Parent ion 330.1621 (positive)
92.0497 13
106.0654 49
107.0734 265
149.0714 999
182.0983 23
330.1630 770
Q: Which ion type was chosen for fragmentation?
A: [M+H]+
Q: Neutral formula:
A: C18H20FN3O2
Q: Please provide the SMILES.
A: Cc1ccc(CNC(=O)N2CCOC(c3cccc(F)c3)C2)cn1
Q: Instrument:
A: Bruker timsTOF Pro 2
Q: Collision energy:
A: stepped 20/40/60 eV
Q: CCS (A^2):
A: 171.6
